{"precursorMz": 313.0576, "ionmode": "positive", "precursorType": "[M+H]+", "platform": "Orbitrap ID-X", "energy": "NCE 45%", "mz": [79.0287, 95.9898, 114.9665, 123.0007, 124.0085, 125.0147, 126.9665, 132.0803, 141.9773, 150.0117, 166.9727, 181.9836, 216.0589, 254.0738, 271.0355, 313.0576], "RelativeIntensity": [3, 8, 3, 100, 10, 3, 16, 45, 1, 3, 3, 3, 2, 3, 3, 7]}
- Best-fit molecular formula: C15H12N4S2
- RDBE: 12
- What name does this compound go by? 3-(3,5-dimethylphenyl)-6-(2-thienyl)[1,2,4]triazolo[3,4-b][1,3,4]thiadiazole
- SMILES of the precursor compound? c1(C)cc(C)cc(-c2nnc3sc(-c4cccs4)nn23)c1
